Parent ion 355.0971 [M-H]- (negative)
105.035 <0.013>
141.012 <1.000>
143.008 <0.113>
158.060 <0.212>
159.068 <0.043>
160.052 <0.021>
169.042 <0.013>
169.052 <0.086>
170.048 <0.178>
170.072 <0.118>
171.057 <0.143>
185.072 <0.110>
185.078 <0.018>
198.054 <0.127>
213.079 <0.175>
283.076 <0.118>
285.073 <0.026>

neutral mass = 356.1040
candidate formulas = C13H14F2N6O4 (-0.2 ppm), C21H18F2OS (-0.7 ppm), C18H17ClN4O2 (+1.0 ppm), C13H25O7PS (-4.2 ppm); 110 CHNOPSFCl formulas within 10 ppm
formula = C18H17ClN4O2
smiles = Cc1ccc(Cl)c(OC(C)C(=O)Nc2ccc(-c3nnc[nH]3)cc2)c1
name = 2-(2-chloro-5-methylphenoxy)-N-[4-(4H-1,2,4-triazol-3-yl)phenyl]propanamide
instrument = Bruker timsTOF Pro 2
collision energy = 40 eV
ccs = 189.6
